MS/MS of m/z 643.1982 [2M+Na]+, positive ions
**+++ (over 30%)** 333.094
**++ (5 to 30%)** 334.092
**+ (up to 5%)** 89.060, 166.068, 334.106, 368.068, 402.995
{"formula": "C14H13F3N4O", "fragments": "333.094 C14H13F3N4NaO+", "instrument": "Bruker timsTOF Pro 2", "collision_energy": "60 eV", "ccs": "239.8"}
